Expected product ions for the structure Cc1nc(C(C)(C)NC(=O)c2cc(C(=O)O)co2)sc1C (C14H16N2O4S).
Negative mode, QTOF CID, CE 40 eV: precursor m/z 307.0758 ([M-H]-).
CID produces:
peaks:
- [81.0213, 0.27]
- [106.0656, 0.14, "C7H8N-"]
- [112.0218, 0.32, "C5H6NS-"]
- [134.0588, 0.33]
- [145.0514, 0.09]
- [149.0715, 1.00]
- [165.0225, 0.08]
- [175.0881, 0.07]
- [177.0617, 0.08]
- [177.0668, 0.19]
- [178.0286, 0.07]
- [220.0659, 0.58]
- [235.0816, 0.06]
- [235.0863, 0.05]
- [235.0911, 0.06, "C12H15N2OS-"]
- [263.0903, 0.05]
CCS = 197.9
